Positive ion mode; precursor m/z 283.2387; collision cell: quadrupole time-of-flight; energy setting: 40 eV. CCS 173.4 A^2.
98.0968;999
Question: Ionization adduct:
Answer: [M+H]+
Question: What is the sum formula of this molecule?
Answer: C16H30N2O2
Question: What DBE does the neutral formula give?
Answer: 3
Question: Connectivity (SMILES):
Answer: C1(C(C)(C)C)OCCC1CNC(=O)CN(CC)C1CC1
Question: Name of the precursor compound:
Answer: N-{[(2S,3R)-2-tert-butyloxolan-3-yl]methyl}-2-[cyclopropyl(ethyl)amino]acetamide
